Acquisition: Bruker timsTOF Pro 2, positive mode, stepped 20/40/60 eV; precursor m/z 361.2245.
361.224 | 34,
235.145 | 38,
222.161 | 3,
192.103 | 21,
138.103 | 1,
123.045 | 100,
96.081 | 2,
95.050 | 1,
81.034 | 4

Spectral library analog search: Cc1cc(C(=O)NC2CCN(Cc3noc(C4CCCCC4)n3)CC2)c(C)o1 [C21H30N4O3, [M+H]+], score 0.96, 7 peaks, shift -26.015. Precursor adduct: [M+H]+. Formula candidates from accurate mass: C17H33N2O4P (-1.6 ppm), C19H28N4O3 (+3.0 ppm), C14H28F4N4O2 (+6.6 ppm), C12H25FN10O2 (+7.3 ppm), C16H30ClFN6 (-9.0 ppm); 28 CHNOPSFCl formulas within 10 ppm. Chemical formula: C19H28N4O3. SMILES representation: CCCCc1nc(CN2CCC(NC(=O)c3cc(C)oc3C)CC2)no1. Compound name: N-{1-[(5-butyl-1,2,4-oxadiazol-3-yl)methyl]piperidin-4-yl}-2,5-dimethylfuran-3-carboxamide.
